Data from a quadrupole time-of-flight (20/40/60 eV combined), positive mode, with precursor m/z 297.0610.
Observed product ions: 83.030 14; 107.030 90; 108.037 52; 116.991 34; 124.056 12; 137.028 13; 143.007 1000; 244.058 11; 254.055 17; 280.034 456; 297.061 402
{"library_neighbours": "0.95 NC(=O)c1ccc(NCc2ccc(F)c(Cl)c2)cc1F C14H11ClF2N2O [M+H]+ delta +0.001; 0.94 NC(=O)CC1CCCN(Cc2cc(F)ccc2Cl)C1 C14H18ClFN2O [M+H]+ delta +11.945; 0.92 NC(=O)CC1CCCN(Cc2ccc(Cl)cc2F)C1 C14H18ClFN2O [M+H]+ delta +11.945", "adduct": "[M+H]+", "neutral_mass": "296.0528", "formula": "C14H11ClF2N2O", "name": "4-{[(4-chloro-3-fluorophenyl)methyl]amino}-2-fluorobenzamide", "smiles": "c1(Cl)ccc(CNc2ccc(C(N)=O)c(F)c2)cc1F"}
